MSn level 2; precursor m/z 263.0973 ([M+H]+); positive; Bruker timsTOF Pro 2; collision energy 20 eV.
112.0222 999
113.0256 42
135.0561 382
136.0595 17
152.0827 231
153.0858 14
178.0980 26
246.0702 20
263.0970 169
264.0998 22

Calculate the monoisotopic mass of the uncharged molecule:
262.0888
Formula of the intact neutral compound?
C12H14N4OS
Notes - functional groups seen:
amide, pyrazole, thiazole
Proposed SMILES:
CC(NC(=O)c1cc(C2CC2)[nH]n1)c1nccs1
